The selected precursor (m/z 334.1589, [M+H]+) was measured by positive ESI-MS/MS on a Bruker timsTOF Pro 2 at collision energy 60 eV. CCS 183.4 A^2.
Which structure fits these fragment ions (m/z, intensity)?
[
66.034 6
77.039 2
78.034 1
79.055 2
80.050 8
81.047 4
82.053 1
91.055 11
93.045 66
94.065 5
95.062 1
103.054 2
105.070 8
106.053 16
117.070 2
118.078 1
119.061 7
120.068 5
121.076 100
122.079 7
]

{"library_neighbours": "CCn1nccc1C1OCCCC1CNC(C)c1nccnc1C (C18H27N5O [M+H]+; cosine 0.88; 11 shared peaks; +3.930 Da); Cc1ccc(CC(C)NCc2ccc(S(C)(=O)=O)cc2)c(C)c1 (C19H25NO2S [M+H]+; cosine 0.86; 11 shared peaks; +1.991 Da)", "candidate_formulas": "C13H26ClF2NO4 (-0.7 ppm), C8H25FN7O2PS (+1.2 ppm), C17H23N3O2S (+1.6 ppm); 45 CHNOPSFCl formulas within 10 ppm", "formula": "C17H23N3O2S", "name": "4-(butan-2-yl)-N-[(1R)-1-(3-methylpyrazin-2-yl)ethyl]benzene-1-sulfonamide", "smiles": "CCC(C)c1ccc(S(=O)(=O)NC(C)c2nccnc2C)cc1"}
